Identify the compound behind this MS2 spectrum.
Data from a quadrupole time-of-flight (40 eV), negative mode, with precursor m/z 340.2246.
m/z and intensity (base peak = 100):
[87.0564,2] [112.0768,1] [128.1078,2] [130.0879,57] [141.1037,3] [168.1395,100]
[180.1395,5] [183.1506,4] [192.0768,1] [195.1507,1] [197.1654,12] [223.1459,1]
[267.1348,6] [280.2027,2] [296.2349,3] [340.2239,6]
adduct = [M-H]-
formula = C17H31N3O4
smiles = CCN(CC)C(=O)N1CCCC(C(=O)NC(C(=O)O)C(C)(C)C)C1
